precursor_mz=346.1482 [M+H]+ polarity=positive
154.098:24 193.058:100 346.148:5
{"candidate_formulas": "C16H24FNO4S (-0.2 ppm), C17H17F2N5O (+2.3 ppm), C11H19N7O6 (+3.6 ppm), C17H20FN5S (-4.1 ppm), C10H20N9O3P (-5.1 ppm); 55 CHNOPSFCl formulas within 10 ppm", "formula": "C17H17F2N5O", "smiles": "Cc1noc(C2CCN(Cc3c[nH]nc3-c3c(F)cccc3F)C2)n1", "instrument": "Bruker timsTOF Pro 2", "collision_energy": "20 eV", "ccs": "179.7"}
